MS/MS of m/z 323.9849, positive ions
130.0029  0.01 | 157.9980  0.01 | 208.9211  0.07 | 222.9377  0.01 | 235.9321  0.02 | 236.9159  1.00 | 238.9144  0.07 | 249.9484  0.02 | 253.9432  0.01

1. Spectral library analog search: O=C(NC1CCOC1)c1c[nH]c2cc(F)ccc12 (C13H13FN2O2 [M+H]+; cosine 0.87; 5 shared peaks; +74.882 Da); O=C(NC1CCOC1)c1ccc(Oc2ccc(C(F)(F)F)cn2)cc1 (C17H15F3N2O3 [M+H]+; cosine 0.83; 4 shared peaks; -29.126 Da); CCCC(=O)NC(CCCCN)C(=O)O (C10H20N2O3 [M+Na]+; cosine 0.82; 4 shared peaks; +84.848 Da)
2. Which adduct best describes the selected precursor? [M+H]+
3. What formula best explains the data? C11H9BrF3NO2
4. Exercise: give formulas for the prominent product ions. 236.9159 C7HBrF3O+, 208.9211 C6HBrF3+
5. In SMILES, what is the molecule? O=C(NC1CCOC1)c1c(F)cc(Br)c(F)c1F
6. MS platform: Bruker timsTOF Pro 2
7. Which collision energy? 40 eV
8. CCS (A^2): 155.9
